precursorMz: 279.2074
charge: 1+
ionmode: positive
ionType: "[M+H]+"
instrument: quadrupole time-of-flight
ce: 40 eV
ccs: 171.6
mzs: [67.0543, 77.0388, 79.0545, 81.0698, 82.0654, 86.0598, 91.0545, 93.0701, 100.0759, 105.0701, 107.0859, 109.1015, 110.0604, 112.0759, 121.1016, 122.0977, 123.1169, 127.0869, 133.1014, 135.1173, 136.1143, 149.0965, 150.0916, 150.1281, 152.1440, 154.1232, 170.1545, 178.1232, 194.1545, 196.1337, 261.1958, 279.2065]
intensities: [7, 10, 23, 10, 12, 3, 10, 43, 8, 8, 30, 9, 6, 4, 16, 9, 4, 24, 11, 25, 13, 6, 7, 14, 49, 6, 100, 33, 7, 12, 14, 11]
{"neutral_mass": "278.1994", "precursor_ion": "C16H27N2O2+", "fragments": "178.1232 C11H16NO+, 170.1545 C10H20NO+, 152.1440 C10H18N+, 107.0859 C8H11+, 93.0701 C7H9+", "formula": "C16H26N2O2", "rdbe": "5", "groups": "amide, alcohol, nitrile, piperidine", "smiles": "C12(CCC(O)CC1)CCN(C(=O)CC(C)(C)C#N)CC2", "name": "4-{9-hydroxy-3-azaspiro[5.5]undecan-3-yl}-2,2-dimethyl-4-oxobutanenitrile"}
